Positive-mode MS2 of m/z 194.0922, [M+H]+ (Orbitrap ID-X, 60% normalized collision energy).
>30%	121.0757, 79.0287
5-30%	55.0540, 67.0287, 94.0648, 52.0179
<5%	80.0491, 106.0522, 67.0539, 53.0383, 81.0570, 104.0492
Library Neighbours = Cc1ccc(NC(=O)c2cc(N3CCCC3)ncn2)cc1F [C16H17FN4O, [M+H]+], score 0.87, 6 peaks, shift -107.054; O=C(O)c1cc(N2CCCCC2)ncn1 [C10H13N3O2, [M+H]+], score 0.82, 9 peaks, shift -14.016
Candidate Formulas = C9H11N3O2 (-1.1 ppm)
Formula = C9H11N3O2
Fragments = 79.0287 C4H3N2+, 55.0540 C4H7+
Rdbe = 6
Smiles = O=C(O)c1cc(N2CCCC2)ncn1
